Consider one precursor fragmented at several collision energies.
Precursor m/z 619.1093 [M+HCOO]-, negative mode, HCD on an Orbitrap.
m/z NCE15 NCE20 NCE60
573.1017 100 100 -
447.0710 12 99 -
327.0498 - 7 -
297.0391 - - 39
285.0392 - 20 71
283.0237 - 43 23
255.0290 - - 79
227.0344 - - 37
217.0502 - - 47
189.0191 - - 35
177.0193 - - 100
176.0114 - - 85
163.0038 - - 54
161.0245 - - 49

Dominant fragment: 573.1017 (C30H21O12-) at low energy, 177.0193 (C9H5O4-) at high energy.
1. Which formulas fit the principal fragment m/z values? 573.1017 C30H21O12-, 447.0710 C24H15O9-, 297.0391 C16H9O6-, 285.0392 C15H9O6-, 283.0237 C15H7O6-, 255.0290 C14H7O5-, 227.0344 C13H7O4-, 217.0502 C12H9O4-
2. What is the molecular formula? C30H22O12
3. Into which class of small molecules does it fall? Phenylpropanoids and polyketides > 2-arylbenzofuran flavonoids
4. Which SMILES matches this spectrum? O=C1Oc2cc(O)c3c(c2C12c1c(O)cc(O)cc1OC2c1ccc(O)c(O)c1)OC(c1ccc(O)c(O)c1)C(O)C3
5. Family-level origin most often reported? Pinaceae
